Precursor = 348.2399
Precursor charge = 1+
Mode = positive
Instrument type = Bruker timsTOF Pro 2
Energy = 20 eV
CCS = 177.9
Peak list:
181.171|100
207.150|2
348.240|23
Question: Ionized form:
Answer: [M+H]+
Question: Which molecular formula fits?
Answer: C18H29N5O2
Question: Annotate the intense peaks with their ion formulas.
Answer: 181.171 C11H21N2+
Question: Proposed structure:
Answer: Cc1noc(CCCNC(=O)N2CCN(C3CC4CCC3C4)CC2)n1
